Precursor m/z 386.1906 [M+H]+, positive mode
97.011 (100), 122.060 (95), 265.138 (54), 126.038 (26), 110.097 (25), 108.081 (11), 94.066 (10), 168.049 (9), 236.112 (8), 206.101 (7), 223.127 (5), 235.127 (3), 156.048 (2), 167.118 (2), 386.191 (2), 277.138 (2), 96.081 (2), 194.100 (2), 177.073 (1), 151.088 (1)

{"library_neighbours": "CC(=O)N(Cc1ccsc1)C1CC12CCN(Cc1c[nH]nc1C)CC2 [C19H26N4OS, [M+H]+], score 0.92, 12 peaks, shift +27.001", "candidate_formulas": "C21H27N3O2S (+2.4 ppm), C13H23N9O5 (+2.9 ppm), C14H24FN9OS (+6.4 ppm); 73 CHNOPSFCl formulas within 10 ppm", "formula": "C21H27N3O2S", "fragments": "265.138 C14H21N2OS+, 126.038 C6H8NS+, 122.060 C7H8NO+, 110.097 C7H12N+, 97.011 C5H5S+", "smiles": "C1C(N(Cc2ccsc2)C(C)=O)C12CCN(Cc1nc(C)ccc1O)CC2", "instrument": "Bruker timsTOF Pro 2", "collision_energy": "40 eV", "ccs": "193.0"}
